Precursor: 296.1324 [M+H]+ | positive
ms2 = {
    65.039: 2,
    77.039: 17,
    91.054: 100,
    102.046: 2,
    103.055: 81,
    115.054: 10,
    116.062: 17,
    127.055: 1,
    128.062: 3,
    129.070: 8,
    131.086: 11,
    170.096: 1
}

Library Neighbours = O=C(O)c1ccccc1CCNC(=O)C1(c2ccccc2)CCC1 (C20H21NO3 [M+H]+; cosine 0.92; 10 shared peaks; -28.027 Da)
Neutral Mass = 295.1242
Formula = C15H21NO3S
Groups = amide; sulfone; benzene ring
Smiles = CS(=O)(=O)CCCNC(=O)C1(c2ccccc2)CCC1
Name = N-(3-methanesulfonylpropyl)-1-phenylcyclobutane-1-carboxamide
Instrument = Bruker timsTOF Pro 2
Collision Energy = 60 eV
Ccs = 164.9
